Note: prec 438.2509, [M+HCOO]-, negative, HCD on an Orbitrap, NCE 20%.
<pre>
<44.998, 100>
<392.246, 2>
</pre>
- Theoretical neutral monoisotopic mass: 393.2529
- Formula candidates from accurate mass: C23H31N5O (-0.4 ppm), C18H31F4N5 (+2.9 ppm), C21H36N3O2P (-4.6 ppm); 12 CHNOPSFCl formulas within 5 ppm
- What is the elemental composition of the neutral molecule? C23H31N5O
- Any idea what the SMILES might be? Cc1ccc2c(c1)C(NC(=O)NC1CCN(c3cc(C)nc(C)n3)CC1)CCC2
